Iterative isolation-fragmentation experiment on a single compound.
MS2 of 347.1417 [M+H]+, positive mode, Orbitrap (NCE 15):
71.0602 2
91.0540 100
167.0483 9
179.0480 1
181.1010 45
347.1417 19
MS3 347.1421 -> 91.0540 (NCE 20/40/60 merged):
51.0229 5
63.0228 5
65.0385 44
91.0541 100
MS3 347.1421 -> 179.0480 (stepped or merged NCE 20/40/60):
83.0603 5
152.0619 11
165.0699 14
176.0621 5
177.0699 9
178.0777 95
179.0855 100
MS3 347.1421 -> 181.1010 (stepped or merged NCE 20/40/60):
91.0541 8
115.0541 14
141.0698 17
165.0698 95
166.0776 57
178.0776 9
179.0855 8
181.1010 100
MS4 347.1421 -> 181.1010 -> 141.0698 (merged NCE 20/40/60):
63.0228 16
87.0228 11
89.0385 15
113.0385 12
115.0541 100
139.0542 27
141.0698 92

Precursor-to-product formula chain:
C18H23N2O3S+ -(C11H16N2O3S)-> C7H7+
C18H23N2O3S+ -(C13H12)-> C5H11N2O3S+
{"formula": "C18H22N2O3S", "smiles": "c1ccc(CN(C)C(=O)CN(Cc2ccccc2)S(C)(=O)=O)cc1"}
